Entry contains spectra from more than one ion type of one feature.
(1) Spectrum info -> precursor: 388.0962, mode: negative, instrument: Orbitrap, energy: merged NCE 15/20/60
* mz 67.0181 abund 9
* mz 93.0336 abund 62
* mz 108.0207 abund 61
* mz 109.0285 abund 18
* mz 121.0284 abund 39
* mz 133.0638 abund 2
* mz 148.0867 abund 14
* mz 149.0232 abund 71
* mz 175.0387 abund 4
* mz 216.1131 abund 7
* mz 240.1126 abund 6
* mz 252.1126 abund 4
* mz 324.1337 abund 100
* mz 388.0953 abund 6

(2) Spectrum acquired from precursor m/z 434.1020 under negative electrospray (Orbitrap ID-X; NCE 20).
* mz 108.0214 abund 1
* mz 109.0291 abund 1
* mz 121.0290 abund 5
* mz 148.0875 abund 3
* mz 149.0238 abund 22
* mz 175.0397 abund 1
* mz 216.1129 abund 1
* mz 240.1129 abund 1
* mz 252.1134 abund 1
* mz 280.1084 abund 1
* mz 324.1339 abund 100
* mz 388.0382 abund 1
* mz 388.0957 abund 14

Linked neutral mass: 389.1035 from 388.0962 as [M-H]-, 389.1038 from 434.1020 as [M+HCOO]-
{"formula": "C18H19N3O5S", "fragments": "from the [M-H]- precursor, 324.1337 C18H18N3O3-, 148.0867 C8H10N3-, 121.0284 C7H5O2-, 109.0285 C6H5O2-, 93.0336 C6H5O-", "smiles": "CC1Oc2ccccc2OC1C(=O)Nc1ccc2c(c1)N(C)S(=O)(=O)N2C"}
